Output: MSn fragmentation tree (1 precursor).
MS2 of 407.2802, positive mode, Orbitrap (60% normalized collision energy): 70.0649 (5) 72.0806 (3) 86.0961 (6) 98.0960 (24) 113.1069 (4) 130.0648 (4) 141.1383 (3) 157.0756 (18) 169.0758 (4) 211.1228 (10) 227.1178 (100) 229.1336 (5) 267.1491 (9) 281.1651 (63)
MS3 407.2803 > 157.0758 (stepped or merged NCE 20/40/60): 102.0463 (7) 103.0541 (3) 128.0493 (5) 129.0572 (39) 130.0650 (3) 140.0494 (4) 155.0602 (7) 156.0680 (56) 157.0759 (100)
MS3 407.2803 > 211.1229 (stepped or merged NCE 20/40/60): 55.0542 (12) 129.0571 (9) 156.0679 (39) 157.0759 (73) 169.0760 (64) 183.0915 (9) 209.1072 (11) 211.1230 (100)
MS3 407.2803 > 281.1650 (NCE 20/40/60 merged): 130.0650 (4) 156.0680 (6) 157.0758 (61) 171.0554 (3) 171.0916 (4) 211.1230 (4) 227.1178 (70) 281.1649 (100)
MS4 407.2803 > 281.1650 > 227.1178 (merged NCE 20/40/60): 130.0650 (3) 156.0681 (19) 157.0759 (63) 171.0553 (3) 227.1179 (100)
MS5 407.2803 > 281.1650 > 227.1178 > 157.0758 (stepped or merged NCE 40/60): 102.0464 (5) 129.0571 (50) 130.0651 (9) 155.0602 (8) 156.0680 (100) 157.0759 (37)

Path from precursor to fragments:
C25H35N4O+ -(C15H26N2O)-> C10H9N2+
C25H35N4O+ -(C11H20N2O)-> C14H15N2+
C25H35N4O+ -(C7H14N2)-> C18H21N2O+ -(C4H6)-> C14H15N2O+ -(C4H6O)-> C10H9N2+
Adduct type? [M+H]+. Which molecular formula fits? C25H34N4O. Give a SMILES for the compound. c1ccc2nccc(N3CCC(OCC#CCN4CCN(C(C)C)CC4)CC3)c2c1.
